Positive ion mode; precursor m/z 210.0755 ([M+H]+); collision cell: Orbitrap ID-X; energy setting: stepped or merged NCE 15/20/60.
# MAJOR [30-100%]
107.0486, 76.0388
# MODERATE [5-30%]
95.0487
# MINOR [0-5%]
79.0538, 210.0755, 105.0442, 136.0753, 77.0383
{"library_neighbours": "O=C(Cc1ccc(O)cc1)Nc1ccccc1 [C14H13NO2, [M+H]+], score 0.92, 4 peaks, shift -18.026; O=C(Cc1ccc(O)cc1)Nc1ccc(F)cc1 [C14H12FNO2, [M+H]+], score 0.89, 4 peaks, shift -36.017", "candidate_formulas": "C5H12ClN5O2 (+1.3 ppm), C8H13F2NOS (-1.8 ppm), C10H11NO4 (-2.8 ppm), C11H12FNS (+3.7 ppm)", "formula": "C10H11NO4", "precursor_ion": "C10H12NO4+", "fragments": "107.0486 C7H7O+; 95.0487 C6H7O+; 79.0538 C6H7+; 76.0388 C2H6NO2+", "class": "Organic acids and derivatives > Carboxylic acids and derivatives", "smiles": "O=C(O)CNC(=O)Cc1ccc(O)cc1", "name": "4-Hydroxyphenylacetylglycine"}
